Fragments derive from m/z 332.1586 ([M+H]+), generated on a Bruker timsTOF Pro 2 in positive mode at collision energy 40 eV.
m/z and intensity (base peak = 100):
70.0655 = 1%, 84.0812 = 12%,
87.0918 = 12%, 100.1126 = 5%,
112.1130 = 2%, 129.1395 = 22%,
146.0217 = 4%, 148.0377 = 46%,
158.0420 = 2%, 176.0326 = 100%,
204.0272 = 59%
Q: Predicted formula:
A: C15H20F3N3O2
Q: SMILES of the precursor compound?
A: CC1CN(C(=O)Cn2cc(C(F)(F)F)ccc2=O)CC1N(C)C
